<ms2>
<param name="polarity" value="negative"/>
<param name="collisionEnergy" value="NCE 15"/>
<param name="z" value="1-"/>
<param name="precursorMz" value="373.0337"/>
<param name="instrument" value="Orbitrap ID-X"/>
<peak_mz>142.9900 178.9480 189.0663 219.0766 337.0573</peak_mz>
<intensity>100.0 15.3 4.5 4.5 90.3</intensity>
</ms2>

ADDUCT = [M+Cl]-
CANDIDATE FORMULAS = C13H14ClF3N2O3 (-0.6 ppm), C10H11N8O4P (+0.6 ppm), C9H15F5N4S2 (-4.5 ppm); 52 CHNOPSFCl formulas within 5 ppm
FORMULA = C13H14ClF3N2O3
PRECURSOR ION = C13H14Cl2F3N2O3-
FRAGMENTS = 337.0573 C13H13ClF3N2O3-
NEUTRAL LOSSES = ClH (hydrogen chloride) to 337.0573
GROUPS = urea, benzene ring, trifluoromethyl, aryl chloride
SMILES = CCC(C)NC(=O)NC1(C(F)(F)F)Oc2ccc(Cl)cc2O1
